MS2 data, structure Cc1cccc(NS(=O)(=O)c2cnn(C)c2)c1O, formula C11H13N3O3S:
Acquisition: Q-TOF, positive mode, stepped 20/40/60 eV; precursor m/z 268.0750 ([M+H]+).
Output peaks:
mz <- c(77.039, 78.048, 81.045, 82.053, 83.061, 94.066, 122.061, 123.068, 129.011, 147.023, 268.076)
intensity <- c(6, 3, 11, 21, 21, 24, 73, 42, 2, 100, 32)
ion <- c("C6H5+", NA, "C4H5N2+", "C4H6N2+", "C4H7N2+", "C6H8N+", "C7H8NO+", "C7H9NO+", "C4H5N2OS+", "C4H7N2O2S+", "C11H14N3O3S+")
Ion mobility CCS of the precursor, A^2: 160.7
